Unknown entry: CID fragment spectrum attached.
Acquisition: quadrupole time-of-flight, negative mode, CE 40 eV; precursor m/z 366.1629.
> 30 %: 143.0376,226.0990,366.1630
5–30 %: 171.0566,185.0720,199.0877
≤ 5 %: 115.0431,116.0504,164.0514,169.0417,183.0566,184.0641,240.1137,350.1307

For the [M-H]- case the neutral comes to 366.1629 + 1.0073 = 367.1702 Da.
Of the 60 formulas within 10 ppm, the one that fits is C21H22FN3O2 (+1.6 ppm, RDBE 12).
Diagnostic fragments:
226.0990 C13H12N3O-, loss of C8H9FO
199.0877 C12H11N2O-, loss of C9H10FNO
185.0720 C11H9N2O-, loss of C10H12FNO
171.0566 C10H7N2O-, loss of C11H14FNO
143.0376 C9H5NO-, loss of C12H16FN2O
For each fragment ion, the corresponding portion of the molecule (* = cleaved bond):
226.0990 *N1CCN(C(=O)c2c[nH]c3ccccc23)CC1
143.0376 *C(=O)c1c[nH]c2ccccc12
Taken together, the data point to 3-{4-[(3-fluoro-4-methoxyphenyl)methyl]piperazine-1-carbonyl}-1H-indole (C21H22FN3O2; COc1ccc(CN2CCN(C(=O)c3c[nH]c4ccccc34)CC2)cc1F).
